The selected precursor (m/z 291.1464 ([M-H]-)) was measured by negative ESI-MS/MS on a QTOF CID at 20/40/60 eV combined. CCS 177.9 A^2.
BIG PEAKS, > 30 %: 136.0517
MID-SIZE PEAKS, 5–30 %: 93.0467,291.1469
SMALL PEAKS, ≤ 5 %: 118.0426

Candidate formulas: C14H20N4O3 (+0.5 ppm), C9H21ClN8O (+3.4 ppm), C12H25N2O4P (-5.2 ppm), C14H20F4N2 (-8.8 ppm); 16 CHNOPSFCl formulas within 10 ppm. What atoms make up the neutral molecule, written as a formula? C14H20N4O3. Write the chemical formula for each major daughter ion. 136.0517 C6H6N3O-; 93.0467 C5H5N2-. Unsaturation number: 7. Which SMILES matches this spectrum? CC1(C)CC(NC(=O)Nc2ccc(C(N)=O)nc2)CCO1. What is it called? 5-{[(2,2-dimethyloxan-4-yl)carbamoyl]amino}pyridine-2-carboxamide.
